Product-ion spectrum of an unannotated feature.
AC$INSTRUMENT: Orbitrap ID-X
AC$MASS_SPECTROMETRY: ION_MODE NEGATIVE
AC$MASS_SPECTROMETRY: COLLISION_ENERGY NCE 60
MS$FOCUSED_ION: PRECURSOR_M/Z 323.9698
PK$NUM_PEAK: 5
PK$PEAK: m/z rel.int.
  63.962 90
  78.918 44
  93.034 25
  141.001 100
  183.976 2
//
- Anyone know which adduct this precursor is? [M-H]-
- Label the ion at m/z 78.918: Br-
- Substructure-indicative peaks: 78.918 = bromide
- Anyone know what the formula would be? C13H12BrNO2S
- Functional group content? aniline nitrogen; sulfonamide; benzene ring; aryl bromide
- What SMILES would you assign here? Cc1cc(Br)ccc1NS(=O)(=O)c1ccccc1
